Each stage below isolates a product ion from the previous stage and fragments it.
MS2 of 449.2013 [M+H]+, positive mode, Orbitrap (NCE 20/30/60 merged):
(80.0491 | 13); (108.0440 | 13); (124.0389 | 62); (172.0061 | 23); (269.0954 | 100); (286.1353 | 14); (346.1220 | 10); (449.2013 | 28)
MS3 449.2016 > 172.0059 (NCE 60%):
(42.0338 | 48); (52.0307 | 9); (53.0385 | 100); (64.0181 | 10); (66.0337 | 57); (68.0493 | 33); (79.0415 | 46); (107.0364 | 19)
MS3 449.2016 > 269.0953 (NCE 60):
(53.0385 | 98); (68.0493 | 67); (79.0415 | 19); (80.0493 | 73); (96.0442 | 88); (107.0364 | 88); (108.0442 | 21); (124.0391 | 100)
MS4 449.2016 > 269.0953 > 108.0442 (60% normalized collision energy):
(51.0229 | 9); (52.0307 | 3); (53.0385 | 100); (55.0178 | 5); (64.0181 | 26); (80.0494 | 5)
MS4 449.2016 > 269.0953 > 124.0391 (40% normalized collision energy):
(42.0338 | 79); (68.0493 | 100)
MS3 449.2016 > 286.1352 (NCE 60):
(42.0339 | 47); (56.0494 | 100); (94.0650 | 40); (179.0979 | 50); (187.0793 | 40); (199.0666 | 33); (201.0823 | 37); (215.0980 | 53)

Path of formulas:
C22H30FN4O3S+ -(C16H24FN3)-> C6H6NO3S+
C22H30FN4O3S+ -(C10H13FN2)-> C12H17N2O3S+ -(C6H11NO2S)-> C6H6NO+
C22H30FN4O3S+ -(C6H13NO2S)-> C16H17FN3O+
1. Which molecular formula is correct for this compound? C22H29FN4O3S
2. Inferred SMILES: CC1CCN(S(=O)(=O)c2cc(C(=O)N3CCN(c4ccccc4F)CC3)n(C)c2)CC1
3. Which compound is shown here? 1-(2-FLUOROPHENYL)-4-{1-METHYL-4-[(4-METHYLPIPERIDIN-1-YL)SULFONYL]-1H-PYRROLE-2-CARBONYL}PIPERAZINE
